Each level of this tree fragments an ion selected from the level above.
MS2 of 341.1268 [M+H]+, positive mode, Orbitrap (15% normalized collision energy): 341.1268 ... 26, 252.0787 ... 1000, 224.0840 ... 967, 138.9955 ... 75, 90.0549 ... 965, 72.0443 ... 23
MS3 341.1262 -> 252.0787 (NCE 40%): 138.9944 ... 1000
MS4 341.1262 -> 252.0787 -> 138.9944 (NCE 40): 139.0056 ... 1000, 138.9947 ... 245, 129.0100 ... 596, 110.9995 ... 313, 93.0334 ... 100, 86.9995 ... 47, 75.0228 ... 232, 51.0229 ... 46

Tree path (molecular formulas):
C16H22ClN2O4+ -(C3H7NO2)-> C13H15ClNO2+ -(C6H11NO)-> C7H4ClO+
{"formula": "C16H21ClN2O4", "smiles": "CC(C)CC(NC(=O)c1ccc(Cl)cc1)C(=O)NCCC(=O)O"}
